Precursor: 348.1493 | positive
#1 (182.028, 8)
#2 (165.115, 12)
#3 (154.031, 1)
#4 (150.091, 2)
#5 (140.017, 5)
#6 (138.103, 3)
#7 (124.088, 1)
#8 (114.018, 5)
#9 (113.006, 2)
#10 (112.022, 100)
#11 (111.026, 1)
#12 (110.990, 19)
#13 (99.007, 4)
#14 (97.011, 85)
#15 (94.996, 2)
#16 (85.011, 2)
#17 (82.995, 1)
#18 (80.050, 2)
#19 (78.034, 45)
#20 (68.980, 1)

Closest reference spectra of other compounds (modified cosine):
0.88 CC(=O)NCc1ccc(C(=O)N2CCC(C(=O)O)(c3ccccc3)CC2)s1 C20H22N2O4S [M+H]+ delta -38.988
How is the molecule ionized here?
[M+H]+
Possible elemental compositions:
C16H21N5O2S (+1.2 ppm), C11H16F3N9O (-2.8 ppm), C17H22N3O3P (+6.2 ppm); 63 CHNOPSFCl formulas within 10 ppm
Give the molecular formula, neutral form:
C16H21N5O2S
Elucidated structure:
n1nc2n(c1C(C)C)CCN(C(=O)c1ccc(CNC(C)=O)s1)C2
MS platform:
Bruker timsTOF Pro 2
Which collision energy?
60 eV
Collision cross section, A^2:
174.5
